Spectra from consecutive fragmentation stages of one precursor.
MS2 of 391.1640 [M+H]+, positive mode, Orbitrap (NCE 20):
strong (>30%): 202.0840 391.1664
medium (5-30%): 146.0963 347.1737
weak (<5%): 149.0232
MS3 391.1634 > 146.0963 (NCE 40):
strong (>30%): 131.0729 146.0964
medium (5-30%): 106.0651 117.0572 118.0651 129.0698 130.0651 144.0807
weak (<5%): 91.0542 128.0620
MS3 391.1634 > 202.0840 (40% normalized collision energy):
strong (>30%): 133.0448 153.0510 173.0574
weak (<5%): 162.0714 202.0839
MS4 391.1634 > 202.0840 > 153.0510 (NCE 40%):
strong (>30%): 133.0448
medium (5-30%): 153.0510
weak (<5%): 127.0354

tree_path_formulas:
C21H22F3N2O2+ -(C11H10F3NO2)-> C10H12N+
C21H22F3N2O2+ -(C11H11NO2)-> C10H11F3N+ -(CH4FN)-> C9H7F2+
Formula	C21H21F3N2O2
Class	Organoheterocyclic compounds > Benzoxazines
Smiles	O=C1Nc2ccccc2C2(CCN(CCc3ccc(C(F)(F)F)cc3)CC2)O1
